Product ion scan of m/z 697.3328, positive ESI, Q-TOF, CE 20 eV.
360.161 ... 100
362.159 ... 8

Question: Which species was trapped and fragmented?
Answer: [2M+Na]+
Question: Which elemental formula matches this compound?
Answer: C18H27NO3S
Question: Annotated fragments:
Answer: 360.161 C18H27NNaO3S+
